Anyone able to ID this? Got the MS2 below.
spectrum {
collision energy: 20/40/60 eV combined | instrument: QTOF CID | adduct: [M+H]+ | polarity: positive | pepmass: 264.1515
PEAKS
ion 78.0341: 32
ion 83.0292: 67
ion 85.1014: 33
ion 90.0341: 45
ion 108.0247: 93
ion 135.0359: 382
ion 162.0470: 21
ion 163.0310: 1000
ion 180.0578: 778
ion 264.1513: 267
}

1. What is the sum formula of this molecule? C14H18FN3O
2. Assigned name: N-(3,3-dimethylbutan-2-yl)-3-fluoroimidazo[1,2-a]pyridine-2-carboxamide
3. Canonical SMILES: CC(NC(=O)c1nc2ccccn2c1F)C(C)(C)C
